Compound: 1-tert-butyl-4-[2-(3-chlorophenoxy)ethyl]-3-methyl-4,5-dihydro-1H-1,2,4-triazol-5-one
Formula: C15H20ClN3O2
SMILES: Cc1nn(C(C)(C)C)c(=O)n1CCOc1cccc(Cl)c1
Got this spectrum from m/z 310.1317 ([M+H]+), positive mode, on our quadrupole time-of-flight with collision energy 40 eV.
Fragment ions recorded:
strong (>30%): 100.0509 155.0263 91.0546
medium (5-30%): 120.0574 111.0001 127.0314 119.0495 83.0242
weak (<5%): 137.0155 126.0668
Collision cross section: 166.4
